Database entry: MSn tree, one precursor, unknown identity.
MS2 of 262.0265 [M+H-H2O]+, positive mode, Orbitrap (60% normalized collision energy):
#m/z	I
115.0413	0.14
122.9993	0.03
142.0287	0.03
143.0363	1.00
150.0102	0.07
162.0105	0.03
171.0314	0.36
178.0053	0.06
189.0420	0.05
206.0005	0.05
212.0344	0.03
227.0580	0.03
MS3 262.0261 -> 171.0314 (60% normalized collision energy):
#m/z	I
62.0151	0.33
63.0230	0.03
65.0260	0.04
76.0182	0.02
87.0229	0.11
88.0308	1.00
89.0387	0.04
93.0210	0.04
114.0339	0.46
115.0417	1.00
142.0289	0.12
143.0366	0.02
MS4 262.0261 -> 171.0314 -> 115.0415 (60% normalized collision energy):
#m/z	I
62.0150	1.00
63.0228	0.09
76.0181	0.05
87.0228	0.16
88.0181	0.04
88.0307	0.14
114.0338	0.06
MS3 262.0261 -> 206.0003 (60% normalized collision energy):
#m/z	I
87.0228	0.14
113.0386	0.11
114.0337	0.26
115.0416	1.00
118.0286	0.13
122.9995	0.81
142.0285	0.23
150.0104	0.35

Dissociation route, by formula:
C13H9ClNO3+ -(C3H4ClO)-> C10H5NO2+ -(C2O2)-> C8H5N+
C13H9ClNO3+ -(C3H4O)-> C10H5ClNO2+
Top-ranked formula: C13H10ClNO4
Assigned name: 4-(8-chloro-2,3-dihydro-1,4-benzodioxin-6-yl)-1H-pyrrole-3-carboxylic acid
Q: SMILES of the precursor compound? O=C(O)c1c[nH]cc1-c1cc(Cl)c2c(c1)OCCO2
